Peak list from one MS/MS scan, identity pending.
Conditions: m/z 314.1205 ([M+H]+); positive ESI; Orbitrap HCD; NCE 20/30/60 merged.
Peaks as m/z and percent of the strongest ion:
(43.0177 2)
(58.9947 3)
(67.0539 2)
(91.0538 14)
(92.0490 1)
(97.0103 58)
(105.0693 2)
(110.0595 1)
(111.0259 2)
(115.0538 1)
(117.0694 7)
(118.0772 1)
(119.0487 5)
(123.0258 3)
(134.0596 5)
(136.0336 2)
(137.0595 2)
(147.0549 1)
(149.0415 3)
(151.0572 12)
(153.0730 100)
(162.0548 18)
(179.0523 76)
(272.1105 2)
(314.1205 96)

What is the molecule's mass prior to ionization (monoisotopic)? 313.1136
Formula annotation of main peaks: 179.0523 C10H11OS+; 153.0730 C9H13S+; 97.0103 C5H5S+
Give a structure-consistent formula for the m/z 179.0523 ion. C10H11OS+
For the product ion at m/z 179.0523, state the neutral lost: C8H9NO
Molecular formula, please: C18H19NO2S
How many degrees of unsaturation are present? 10
What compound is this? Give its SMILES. CC(=O)c1cccc(NC(=O)c2csc3c2CCC(C)C3)c1
